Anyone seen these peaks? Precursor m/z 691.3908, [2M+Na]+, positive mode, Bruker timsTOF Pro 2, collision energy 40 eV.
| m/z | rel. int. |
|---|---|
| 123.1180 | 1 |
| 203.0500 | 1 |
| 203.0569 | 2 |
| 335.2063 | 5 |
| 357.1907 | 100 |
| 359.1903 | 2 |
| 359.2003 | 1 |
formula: C17H26N4O3
groups: methoxy, nitrile, pyrimidine
smiles: CCC1(CC)C(Nc2c(C#N)c(=O)n(C)c(=O)n2C)C(C)C1OC
